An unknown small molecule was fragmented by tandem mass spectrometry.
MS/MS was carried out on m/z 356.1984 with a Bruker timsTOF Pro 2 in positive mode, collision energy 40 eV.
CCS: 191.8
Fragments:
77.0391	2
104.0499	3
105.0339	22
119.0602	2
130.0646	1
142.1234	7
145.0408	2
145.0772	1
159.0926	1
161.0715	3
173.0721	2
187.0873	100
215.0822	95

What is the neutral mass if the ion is [M+H-H2O]+? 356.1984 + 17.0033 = 373.2017 Da.
My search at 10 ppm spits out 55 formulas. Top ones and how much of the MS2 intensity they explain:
C20H27N3O4 +4.1 ppm, 97%
C10H25F2N9O4 +5.2 ppm, 85%
C14H28N7O3P +6.9 ppm, 59%
Formula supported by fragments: C20H27N3O4, +4.1 ppm, RDBE 9.
Here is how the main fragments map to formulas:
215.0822 C12H11N2O2+, loss of C8H15NO
187.0873 C11H11N2O+, loss of C9H15NO2
161.0715 C9H9N2O+, loss of C11H17NO2
142.1234 C8H16NO+, loss of C12H10N2O2
105.0339 C7H5O+, loss of C13H21N3O2; benzoyl
Which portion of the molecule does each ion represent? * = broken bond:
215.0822 *NC(=O)C1CCCN1C(=O)c1ccccc1
105.0339 *C(=O)c1ccccc1
Our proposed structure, CN(C)C(=O)C1CCC(CNC(=O)C2CCCN2C(=O)c2ccccc2)O1, matches the formula C20H27N3O4.
